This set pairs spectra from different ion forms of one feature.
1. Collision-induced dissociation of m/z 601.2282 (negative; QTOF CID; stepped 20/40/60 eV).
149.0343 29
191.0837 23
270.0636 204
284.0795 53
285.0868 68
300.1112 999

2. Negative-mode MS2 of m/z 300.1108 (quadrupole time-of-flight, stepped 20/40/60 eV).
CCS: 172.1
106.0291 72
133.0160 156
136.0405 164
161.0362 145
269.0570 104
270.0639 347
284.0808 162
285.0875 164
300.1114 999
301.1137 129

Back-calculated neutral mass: 301.1177 from 601.2282 as [2M-H]-, 301.1181 from 300.1108 as [M-H]-.
- Empirical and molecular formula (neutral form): C14H15N5O3
- Fragment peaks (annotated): from the [M-H]- precursor, 285.0875 C13H11N5O3-; 284.0808 C13H10N5O3-; 270.0639 C12H8N5O3-; 269.0570 C12H7N5O3-; 133.0160 C5HN4O-
- Structure, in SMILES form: COc1ccc(CNc2nc(=O)c3cn[nH]c3[nH]2)cc1OC
